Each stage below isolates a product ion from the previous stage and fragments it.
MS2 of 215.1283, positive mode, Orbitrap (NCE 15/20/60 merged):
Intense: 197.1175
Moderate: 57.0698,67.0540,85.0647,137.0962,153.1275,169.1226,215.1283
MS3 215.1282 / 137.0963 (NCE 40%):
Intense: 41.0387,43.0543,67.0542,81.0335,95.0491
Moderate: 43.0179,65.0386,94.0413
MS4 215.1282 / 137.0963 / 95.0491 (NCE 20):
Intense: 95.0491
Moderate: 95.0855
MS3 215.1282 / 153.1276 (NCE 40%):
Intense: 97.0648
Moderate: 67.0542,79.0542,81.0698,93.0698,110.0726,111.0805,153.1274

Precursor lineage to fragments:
C11H19O4+, minus C2H6O3 gives C9H13O+, minus C3H6 gives C6H7O+
C11H19O4+, minus CH2O3 gives C10H17O+
Precursor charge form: [M+H]+. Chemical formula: C11H18O4. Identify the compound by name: Pestalotin. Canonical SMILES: CCCCC(O)C1CC(OC)=CC(=O)O1. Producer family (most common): Amphisphaeriaceae.
